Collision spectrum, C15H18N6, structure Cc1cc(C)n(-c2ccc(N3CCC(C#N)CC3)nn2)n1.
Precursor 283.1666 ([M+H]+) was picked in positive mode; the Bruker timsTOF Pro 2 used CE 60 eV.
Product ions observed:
77.039(488),79.030(535),79.042(287),93.045(213),93.059(273),97.076(460),103.029(200),109.077(241),119.059(263),131.061(999),132.056(295),134.073(780),145.075(352),147.067(196),147.093(878),185.082(291)
CCS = 174.3
